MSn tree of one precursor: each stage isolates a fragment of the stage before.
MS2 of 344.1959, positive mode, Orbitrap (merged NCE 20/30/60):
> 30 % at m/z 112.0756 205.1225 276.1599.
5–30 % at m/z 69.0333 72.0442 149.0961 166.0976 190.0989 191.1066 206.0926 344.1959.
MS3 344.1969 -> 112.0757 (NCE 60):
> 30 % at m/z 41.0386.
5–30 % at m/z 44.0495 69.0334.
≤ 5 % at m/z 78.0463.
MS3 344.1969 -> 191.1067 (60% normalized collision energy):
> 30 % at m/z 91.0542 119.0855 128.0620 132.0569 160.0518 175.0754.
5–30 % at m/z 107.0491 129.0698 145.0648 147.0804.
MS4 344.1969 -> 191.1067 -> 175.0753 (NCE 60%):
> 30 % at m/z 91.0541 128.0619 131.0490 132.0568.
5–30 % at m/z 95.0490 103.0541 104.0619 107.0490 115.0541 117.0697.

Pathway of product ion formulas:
C19H26N3O3+ -(C13H16N2O2)-> C6H10NO+
C19H26N3O3+ -(C7H11N3O)-> C12H15O2+ -(CH4)-> C11H11O2+
1. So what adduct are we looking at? [M+H]+
2. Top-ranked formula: C19H25N3O3
3. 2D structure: C1Cc2c(C)c(O)c(C)c(C)c2OC1(C)C(=O)NCCn1cccn1
